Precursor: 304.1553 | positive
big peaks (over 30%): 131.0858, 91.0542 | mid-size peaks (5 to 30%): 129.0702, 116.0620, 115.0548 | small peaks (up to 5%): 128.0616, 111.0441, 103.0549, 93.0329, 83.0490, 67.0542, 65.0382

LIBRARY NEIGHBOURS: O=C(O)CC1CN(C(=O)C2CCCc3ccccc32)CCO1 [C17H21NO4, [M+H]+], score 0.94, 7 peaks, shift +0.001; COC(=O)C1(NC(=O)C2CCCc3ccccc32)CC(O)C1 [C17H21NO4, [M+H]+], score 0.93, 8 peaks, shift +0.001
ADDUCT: [M+H]+
FORMULA: C17H21NO4
PRECURSOR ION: C17H22NO4+
FRAGMENTS: 131.0858 C10H11+; 129.0702 C10H9+; 116.0620 C9H8+; 115.0548 C9H7+; 91.0542 C7H7+
NAME: (3R,4S,5R)-3,4,5-trihydroxy-N-[(1r,3r)-3-phenylcyclobutyl]cyclohex-1-ene-1-carboxamide
SMILES: O=C(NC1CC(c2ccccc2)C1)C1=CC(O)C(O)C(O)C1
INSTRUMENT: Bruker timsTOF Pro 2
COLLISION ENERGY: 40 eV
CCS: 183.0
